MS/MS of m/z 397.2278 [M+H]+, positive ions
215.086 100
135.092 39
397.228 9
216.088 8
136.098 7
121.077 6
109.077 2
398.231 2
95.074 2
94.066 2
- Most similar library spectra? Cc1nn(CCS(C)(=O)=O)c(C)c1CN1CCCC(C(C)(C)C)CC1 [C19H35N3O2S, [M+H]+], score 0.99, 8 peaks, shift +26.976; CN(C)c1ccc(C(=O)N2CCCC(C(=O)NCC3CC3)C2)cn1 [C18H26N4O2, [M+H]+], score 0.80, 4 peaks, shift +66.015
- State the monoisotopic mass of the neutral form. 396.2195
- Formulas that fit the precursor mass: C21H33ClF4 (-0.4 ppm), C20H38Cl2O3 (+1.8 ppm), C19H32N4O3S (+2.6 ppm), C16H28N8O4 (-7.1 ppm), C20H35ClF2O3 (-9.5 ppm); 55 CHNOPSFCl formulas within 10 ppm
- What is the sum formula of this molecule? C19H32N4O3S
- Label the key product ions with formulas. 135.092 C8H11N2+, 121.077 C7H9N2+
- Deduced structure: S(C)(=O)(=O)CCn1nc(C)c(CN2CCCC(N3CCCCC3=O)C2)c1C
- MS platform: Bruker timsTOF Pro 2
- Which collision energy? stepped 20/40/60 eV
- Collision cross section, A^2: 189.9
